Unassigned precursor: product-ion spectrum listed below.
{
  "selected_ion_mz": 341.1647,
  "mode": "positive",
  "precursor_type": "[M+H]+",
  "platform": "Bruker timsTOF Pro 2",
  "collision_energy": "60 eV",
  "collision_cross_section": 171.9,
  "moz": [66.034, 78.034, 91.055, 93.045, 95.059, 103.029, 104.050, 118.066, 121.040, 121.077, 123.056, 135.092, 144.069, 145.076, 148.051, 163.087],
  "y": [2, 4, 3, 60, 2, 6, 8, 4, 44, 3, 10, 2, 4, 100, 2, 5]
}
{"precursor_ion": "C15H25N4O3S+", "formula": "C15H24N4O3S", "smiles": "O=C(c1cccnc1NC(C)C)N1CCN(S(C)(=O)=O)C(C)C1"}
